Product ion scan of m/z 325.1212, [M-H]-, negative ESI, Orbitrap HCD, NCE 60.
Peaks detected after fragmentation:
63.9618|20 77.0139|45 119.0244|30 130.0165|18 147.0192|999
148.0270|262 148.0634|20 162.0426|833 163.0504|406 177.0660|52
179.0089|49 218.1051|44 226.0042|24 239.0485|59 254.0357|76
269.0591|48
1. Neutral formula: C15H22N2O4S
2. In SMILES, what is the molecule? CC(C)S(=O)(=O)Nc1ccc2c(c1)OCC(C)(C)C(=O)N2C
